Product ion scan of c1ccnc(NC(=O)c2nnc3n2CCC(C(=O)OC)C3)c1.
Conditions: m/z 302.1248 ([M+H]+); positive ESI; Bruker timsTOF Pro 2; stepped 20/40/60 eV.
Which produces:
78.0345 | 13 = C5H4N+
95.0608 | 3 = C5H7N2+
121.0404 | 33 = C6H5N2O+
122.0720 | 23 = C6H8N3+
182.0936 | 100 = C8H12N3O2+
302.1251 | 20 = C14H16N5O3+
CCS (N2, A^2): 167.5
